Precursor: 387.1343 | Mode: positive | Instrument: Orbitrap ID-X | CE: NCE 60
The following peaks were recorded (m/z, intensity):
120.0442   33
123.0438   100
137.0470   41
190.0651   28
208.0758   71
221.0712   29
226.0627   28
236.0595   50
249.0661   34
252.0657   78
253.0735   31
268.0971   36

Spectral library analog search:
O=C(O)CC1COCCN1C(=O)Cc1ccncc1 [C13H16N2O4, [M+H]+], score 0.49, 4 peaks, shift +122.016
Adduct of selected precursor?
[M+H]+
Candidate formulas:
C23H18N2O4 (+0.9 ppm), C12H24Cl2F4N4O (+1.8 ppm), C19H22F3O3P (+3.0 ppm), C9H20F5N6O3P (+4.0 ppm), C24H19FN2S (+4.5 ppm); 73 CHNOPSFCl formulas within 5 ppm
Molecular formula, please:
C23H18N2O4
Fragmentation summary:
249.0661 C15H9N2O2+, 221.0712 C14H9N2O+
Anyone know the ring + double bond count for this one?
16
Functional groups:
phenol, methoxy, benzene ring, pyrimidine
Candidate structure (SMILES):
COc1ccccc1-n1c(C=Cc2ccc(O)c(O)c2)nc2ccccc2c1=O
